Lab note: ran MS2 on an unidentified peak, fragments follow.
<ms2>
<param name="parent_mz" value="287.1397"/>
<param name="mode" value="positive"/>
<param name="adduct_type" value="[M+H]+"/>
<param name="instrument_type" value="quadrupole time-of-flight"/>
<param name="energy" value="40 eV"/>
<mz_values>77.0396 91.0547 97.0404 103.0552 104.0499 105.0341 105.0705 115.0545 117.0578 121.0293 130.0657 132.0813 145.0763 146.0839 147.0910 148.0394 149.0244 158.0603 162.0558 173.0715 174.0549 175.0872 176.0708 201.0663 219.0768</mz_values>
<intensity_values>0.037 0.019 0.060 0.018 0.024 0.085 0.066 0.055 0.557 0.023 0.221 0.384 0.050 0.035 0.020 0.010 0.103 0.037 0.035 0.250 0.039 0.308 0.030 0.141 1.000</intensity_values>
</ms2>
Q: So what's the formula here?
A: C16H18N2O3
Q: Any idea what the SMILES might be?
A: Cc1c[nH]c(=O)n1-c1ccc(C(=O)OC2CCCC2)cc1
